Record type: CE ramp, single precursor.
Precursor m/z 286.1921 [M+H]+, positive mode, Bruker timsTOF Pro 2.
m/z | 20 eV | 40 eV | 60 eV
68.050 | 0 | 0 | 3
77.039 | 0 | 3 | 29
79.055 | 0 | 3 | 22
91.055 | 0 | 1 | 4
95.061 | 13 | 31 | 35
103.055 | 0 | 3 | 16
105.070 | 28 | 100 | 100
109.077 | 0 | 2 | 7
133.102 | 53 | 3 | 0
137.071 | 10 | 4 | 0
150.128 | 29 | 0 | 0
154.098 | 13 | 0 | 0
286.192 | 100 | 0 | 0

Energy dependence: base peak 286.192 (C17H24N3O+) at low CE -> 105.070 (C8H9+) at high CE.
{"formula": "C17H23N3O", "name": "3-(1-methyl-1H-pyrazol-4-yl)-N-[1-(2-methylphenyl)propan-2-yl]propanamide", "smiles": "Cc1ccccc1CC(C)NC(=O)CCc1cnn(C)c1"}
